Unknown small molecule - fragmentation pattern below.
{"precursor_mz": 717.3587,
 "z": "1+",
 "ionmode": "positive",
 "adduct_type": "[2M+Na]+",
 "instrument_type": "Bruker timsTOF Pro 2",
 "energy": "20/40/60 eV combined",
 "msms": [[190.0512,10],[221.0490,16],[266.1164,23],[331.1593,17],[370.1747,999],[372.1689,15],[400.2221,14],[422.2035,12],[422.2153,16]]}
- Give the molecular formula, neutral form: C18H25N3O4
- Write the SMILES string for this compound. NC(=O)C1(O)CCN(C(=O)c2ccnc(OC3CCCCC3)c2)CC1
